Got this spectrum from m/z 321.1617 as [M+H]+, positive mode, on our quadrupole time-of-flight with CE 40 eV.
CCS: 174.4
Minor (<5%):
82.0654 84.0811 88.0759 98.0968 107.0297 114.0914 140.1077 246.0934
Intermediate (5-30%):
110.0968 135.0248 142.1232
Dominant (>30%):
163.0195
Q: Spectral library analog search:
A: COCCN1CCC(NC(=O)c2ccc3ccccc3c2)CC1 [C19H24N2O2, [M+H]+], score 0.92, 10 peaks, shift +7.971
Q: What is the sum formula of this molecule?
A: C17H21FN2O3
Q: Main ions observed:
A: 246.0934 C14H13FNO2+, 163.0195 C9H4FO2+, 142.1232 C8H16NO+, 135.0248 C8H4FO+, 110.0968 C7H12N+, 88.0759 C4H10NO+, 84.0811 C5H10N+
Q: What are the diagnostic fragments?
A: 84.0811 = tetrahydropyridinium (piperidine type)
Q: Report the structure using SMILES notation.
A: COCCN1CCC(NC(=O)c2ccc(F)c3occc23)CC1
